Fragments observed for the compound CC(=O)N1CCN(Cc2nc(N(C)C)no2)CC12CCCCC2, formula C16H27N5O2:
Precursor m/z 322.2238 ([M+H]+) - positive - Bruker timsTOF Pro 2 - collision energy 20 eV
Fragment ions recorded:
86.060 (999), 115.087 (437), 143.093 (143), 209.165 (500), 211.119 (209), 228.146 (643), 237.171 (460), 322.224 (487)
Collision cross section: 179.5
